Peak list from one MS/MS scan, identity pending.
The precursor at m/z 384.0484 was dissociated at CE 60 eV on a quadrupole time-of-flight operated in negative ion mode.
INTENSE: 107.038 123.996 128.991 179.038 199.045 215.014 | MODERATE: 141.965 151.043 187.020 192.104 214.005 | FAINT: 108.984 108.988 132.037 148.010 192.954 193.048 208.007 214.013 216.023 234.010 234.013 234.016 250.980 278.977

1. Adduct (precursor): [M-H]-
2. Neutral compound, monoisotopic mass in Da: 385.0551
3. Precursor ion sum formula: C17H16ClFNO4S-
4. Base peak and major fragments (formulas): 128.991 C6H3ClF-; 108.984 C6H2Cl-; 107.038 C6H5NO-
5. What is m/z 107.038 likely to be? C6H5NO-
6. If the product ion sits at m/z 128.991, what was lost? C11H13NO4S
7. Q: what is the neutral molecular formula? C17H17ClFNO4S
8. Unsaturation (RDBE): 9
9. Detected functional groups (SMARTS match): aniline nitrogen; sulfonamide; benzene ring; aryl fluoride; aryl chloride
10. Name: 4-chloro-2-fluoro-N-{3-[(oxolan-2-yl)methoxy]phenyl}benzene-1-sulfonamide
11. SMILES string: O=S(=O)(Nc1cccc(OCC2CCCO2)c1)c1ccc(Cl)cc1F
